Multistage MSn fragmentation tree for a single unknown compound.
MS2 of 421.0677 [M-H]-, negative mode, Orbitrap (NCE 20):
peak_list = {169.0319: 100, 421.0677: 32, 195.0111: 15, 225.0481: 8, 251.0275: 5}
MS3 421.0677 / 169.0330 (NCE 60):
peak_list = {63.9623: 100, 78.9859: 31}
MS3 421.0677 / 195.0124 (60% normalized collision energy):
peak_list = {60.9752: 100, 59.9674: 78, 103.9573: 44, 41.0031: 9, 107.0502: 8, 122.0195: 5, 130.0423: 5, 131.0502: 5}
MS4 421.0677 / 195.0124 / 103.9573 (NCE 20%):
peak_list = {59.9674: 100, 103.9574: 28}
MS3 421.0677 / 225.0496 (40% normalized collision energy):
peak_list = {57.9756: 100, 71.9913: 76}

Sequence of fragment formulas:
C22H17N2O3S2-, minus C14H8N2OS gives C8H9O2S-
C22H17N2O3S2-, minus C13H10N2S gives C9H7O3S-, minus C7H7 gives C2O3S-
C22H17N2O3S2-, minus C9H8O3S gives C13H9N2S-
- Elemental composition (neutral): C22H18N2O3S2
- Deduced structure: Cc1ccc(S(=O)(=O)CC(=O)Nc2nc(-c3ccc4ccccc4c3)cs2)cc1
